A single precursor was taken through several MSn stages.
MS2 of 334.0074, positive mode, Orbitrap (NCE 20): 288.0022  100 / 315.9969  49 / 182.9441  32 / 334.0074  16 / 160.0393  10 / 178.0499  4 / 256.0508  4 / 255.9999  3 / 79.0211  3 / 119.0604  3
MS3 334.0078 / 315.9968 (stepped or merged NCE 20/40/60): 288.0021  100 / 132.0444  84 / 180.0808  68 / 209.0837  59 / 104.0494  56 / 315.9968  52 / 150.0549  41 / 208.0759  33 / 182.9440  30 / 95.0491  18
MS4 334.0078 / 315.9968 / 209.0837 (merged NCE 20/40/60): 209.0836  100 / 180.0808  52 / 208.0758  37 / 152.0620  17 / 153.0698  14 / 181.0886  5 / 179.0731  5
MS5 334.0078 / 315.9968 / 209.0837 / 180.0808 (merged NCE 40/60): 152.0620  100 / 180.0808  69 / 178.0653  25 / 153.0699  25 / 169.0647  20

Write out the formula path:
C15H13BrNO3+, minus H2O gives C15H11BrNO2+, minus CBrO gives C14H11NO+, minus CHO gives C13H10N+
ADDUCT: [M+H]+
FORMULA: C15H12BrNO3
CLASS: Benzophenones
SMILES: c1(N)c(CC(=O)O)cccc1C(=O)c1ccc(Br)cc1
NAME: Bromfenac
